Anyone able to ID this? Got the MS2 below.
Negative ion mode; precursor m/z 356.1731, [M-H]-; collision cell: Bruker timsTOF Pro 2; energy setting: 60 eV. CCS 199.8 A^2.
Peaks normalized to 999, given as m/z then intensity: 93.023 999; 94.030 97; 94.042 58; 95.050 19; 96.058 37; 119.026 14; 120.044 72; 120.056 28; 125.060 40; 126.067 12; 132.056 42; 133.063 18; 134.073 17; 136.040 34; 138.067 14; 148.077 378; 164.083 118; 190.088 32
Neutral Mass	357.1801
Fragments	164.083 C8H10N3O-; 148.077 C9H10NO-; 94.030 C5H4NO-
Formula	C18H23N5O3
Groups	amide, methoxy, pyridine
Smiles	COCc1nc2n(n1)CC(NC(=O)c1ccnc(OC3CCC3)c1)CC2
Name	2-cyclobutoxy-N-[2-(methoxymethyl)-5H,6H,7H,8H-[1,2,4]triazolo[1,5-a]pyridin-6-yl]pyridine-4-carboxamide
